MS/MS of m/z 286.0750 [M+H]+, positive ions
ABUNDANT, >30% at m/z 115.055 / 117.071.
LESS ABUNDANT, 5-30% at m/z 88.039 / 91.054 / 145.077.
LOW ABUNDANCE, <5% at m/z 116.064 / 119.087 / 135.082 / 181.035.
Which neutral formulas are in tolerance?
C12H13ClFN3O2 (-1.1 ppm), C12H15NO5S (+2.2 ppm), C8H14F2N3O4P (-4.5 ppm), C8H9ClFN9 (+8.3 ppm), C16H7N5O (+9.3 ppm); 34 CHNOPSFCl formulas within 10 ppm
Which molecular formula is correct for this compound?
C12H15NO5S
Do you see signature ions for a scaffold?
91.054 = benzyl/tropylium
Notes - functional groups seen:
carboxylic acid, alcohol, sulfonamide, benzene ring
Output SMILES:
O=C(O)C(CO)NS(=O)(=O)c1ccc2c(c1)CCC2
Compound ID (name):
2-(2,3-dihydro-1H-indene-5-sulfonamido)-3-hydroxypropanoic acid
Which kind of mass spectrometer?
Bruker timsTOF Pro 2
Energy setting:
40 eV
Collision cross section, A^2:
163.0
